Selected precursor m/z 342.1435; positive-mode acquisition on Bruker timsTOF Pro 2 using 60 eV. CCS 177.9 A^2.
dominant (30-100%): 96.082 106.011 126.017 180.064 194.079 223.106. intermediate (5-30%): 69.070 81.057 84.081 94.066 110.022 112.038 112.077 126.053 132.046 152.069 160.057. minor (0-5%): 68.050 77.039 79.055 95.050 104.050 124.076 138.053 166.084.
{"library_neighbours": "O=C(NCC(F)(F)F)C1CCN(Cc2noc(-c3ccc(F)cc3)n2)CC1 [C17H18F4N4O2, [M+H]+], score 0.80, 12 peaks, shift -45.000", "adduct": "[M+H]+", "formula": "C16H18F3N3O2", "groups": "amide, tertiary amine, benzene ring, piperidine, trifluoromethyl", "smiles": "O=C(NCC(F)(F)F)C1CCN(Cc2nc3ccccc3o2)CC1"}
